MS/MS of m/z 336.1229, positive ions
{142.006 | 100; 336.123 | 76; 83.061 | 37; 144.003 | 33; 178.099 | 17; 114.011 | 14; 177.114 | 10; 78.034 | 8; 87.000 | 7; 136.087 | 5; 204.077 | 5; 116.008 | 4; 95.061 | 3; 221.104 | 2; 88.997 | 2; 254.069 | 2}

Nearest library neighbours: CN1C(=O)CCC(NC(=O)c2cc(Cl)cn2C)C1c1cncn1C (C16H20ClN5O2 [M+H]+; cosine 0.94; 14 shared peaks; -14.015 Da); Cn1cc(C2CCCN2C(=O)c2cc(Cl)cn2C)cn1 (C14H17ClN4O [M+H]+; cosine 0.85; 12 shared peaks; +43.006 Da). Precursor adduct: [M+H]+. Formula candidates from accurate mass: C7H20Cl2FN9O (+1.3 ppm), C15H18ClN5O2 (+2.2 ppm), C17H18FNO5 (-3.8 ppm), C13H14F5N5 (-3.9 ppm); 68 CHNOPSFCl formulas within 10 ppm. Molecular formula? C15H18ClN5O2. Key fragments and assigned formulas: 177.114 C9H13N4+, 142.006 C6H5ClNO+, 114.011 C5H5ClN+, 83.061 C4H7N2+, 78.034 C5H4N+. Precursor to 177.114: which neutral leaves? C6H6ClNO2. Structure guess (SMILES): Cn1cc(Cl)cc1C(=O)NC1CCC(=O)NC1c1cncn1C. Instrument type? Bruker timsTOF Pro 2. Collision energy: 20/40/60 eV combined. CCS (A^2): 183.9.
